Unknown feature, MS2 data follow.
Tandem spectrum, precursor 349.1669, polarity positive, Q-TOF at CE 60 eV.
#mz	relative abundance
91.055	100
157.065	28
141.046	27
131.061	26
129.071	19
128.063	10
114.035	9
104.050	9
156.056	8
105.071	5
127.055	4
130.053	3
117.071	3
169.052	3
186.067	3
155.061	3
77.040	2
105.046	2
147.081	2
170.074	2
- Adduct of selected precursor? [M+H]+
- Chemical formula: C20H20N4O2
- Compound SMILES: NC(=O)c1ccn(-c2ccc(NC(=O)CCCc3ccccc3)cc2)n1
